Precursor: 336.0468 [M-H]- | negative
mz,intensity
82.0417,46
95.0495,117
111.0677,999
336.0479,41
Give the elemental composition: C13H16BrN5O
Label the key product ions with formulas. 111.0677 C4H7N4-, 82.0417 C3H4N3-
functional_groups: urea; benzene ring; aryl bromide
Can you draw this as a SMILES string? Cc1ccc(Br)c(CNC(=O)NCc2nc(C)n[nH]2)c1
Instrument: Bruker timsTOF Pro 2
Energy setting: stepped 20/40/60 eV
Collision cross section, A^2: 167.9
